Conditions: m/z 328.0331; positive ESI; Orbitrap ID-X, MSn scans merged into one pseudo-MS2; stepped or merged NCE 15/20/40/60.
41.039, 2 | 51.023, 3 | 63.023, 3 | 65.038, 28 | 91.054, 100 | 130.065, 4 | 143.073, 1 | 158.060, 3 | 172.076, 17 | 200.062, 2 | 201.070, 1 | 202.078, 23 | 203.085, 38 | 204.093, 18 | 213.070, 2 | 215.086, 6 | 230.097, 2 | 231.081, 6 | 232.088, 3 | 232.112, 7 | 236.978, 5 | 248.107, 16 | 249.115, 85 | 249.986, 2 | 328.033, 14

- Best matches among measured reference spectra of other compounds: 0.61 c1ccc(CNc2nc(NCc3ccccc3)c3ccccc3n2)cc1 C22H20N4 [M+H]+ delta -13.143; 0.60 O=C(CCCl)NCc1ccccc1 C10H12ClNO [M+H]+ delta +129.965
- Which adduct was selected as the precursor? [M+H]+
- Chemical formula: C17H14BrNO
- Any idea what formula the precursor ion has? C17H15BrNO+
- Which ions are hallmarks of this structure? 91.054 = benzyl/tropylium
- Report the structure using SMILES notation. Nc1cc2ccc(Br)cc2cc1OCc1ccccc1
- Give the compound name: 6-BROMO-3-(PHENYLMETHOXY)-2-NAPHTHALENAMINE
